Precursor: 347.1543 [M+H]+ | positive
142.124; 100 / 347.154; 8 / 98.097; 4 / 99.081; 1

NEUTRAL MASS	346.1463
FORMULA	C17H22N4O2S
SMILES	CCOC1CCN(Cc2nnc(C(=O)Nc3ccccc3)s2)CC1
INSTRUMENT	Bruker timsTOF Pro 2
COLLISION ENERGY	20 eV
CCS	192.8
